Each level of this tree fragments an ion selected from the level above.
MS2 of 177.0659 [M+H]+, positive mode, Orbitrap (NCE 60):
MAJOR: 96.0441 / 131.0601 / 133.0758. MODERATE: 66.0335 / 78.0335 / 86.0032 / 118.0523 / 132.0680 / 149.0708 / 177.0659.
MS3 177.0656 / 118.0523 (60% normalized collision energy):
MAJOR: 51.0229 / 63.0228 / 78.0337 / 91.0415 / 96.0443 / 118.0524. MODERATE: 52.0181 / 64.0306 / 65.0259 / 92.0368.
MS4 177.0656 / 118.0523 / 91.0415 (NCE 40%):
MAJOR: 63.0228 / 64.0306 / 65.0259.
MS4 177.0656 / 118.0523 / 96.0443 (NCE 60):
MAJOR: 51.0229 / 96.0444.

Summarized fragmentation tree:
C9H9N2O2+, minus C2H3O2 gives C7H6N2+, minus CHN gives C6H5N+
Q: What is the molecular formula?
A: C9H8N2O2
Q: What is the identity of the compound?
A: 3-METHYLIMIDAZO[1,2-A]PYRIDINE-7-CARBOXYLIC ACID
Q: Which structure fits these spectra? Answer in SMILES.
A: Cc1cnc2cc(C(=O)O)ccn12
